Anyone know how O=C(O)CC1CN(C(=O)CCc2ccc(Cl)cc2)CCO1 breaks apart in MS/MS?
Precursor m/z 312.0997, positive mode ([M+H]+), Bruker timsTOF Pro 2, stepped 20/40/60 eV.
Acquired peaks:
mz,intensity
128.072,999
125.016,744
146.082,670
139.032,595
86.060,491
103.055,362
312.100,284
77.039,97
85.029,85
100.076,85
CCS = 170.3
